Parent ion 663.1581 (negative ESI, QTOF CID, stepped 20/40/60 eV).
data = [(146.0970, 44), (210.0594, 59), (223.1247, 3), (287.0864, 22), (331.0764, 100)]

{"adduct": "[2M-H]-", "formula": "C16H16N2O4S", "precursor_ion": "C32H31N4O8S2-", "smiles": "c12ccccc1C(C)(C)CN2S(=O)(=O)c1cc(C(=O)O)ccn1"}
